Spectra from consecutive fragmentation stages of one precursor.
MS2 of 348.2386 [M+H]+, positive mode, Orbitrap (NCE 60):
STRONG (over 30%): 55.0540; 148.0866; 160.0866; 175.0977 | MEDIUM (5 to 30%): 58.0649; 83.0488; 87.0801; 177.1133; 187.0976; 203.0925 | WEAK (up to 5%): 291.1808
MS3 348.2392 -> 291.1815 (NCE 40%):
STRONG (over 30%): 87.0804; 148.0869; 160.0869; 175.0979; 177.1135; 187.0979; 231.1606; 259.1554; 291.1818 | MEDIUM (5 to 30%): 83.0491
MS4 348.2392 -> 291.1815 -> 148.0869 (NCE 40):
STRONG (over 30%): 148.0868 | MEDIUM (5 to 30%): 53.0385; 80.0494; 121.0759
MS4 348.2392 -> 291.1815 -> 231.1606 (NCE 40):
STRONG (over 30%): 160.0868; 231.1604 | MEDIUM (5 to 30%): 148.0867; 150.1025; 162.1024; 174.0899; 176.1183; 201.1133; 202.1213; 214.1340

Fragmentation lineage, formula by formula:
C18H30N5O2+ -(C3H7N)-> C15H23N4O2+ -(C7H13NO2)-> C8H10N3+
C18H30N5O2+ -(C3H7N)-> C15H23N4O2+ -(C2H4O2)-> C13H19N4+
Q: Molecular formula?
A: C18H29N5O2
Q: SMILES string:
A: CCC(C)(OC)C(=O)N1CCc2nc(N3CCN(C)CC3)ncc2C1
